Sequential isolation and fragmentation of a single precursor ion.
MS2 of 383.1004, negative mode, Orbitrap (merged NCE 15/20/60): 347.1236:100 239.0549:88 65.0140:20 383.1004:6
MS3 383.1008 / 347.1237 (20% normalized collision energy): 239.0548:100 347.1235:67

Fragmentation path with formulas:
C16H15ClF3N6-, minus ClH gives C16H14F3N6-
{"adduct": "[M+Cl]-", "formula": "C16H15F3N6", "smiles": "Cc1c(CNc2cc(C(F)(F)F)nc(-c3cccnc3)n2)cnn1C"}
